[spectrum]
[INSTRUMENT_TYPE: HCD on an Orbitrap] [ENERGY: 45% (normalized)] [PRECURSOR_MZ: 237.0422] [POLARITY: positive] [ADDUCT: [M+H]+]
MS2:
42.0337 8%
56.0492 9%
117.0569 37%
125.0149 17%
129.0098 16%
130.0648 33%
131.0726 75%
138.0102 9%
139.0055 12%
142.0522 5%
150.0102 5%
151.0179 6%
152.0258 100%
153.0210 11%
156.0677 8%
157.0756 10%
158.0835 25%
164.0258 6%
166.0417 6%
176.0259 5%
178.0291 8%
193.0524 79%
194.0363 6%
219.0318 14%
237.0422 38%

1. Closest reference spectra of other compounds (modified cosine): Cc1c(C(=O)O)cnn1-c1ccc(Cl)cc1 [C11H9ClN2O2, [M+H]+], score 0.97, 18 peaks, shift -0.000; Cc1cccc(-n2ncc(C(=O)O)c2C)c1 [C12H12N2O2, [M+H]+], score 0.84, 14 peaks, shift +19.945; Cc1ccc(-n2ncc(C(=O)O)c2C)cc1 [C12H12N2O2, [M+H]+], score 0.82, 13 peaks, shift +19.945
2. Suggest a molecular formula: C11H9ClN2O2
3. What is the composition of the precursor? C11H10ClN2O2+
4. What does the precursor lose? CO2 (carbon dioxide) to 193.0524
5. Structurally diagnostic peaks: 125.0149 = chlorobenzyl
6. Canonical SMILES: Cc1c(C(=O)O)cnn1-c1cccc(Cl)c1
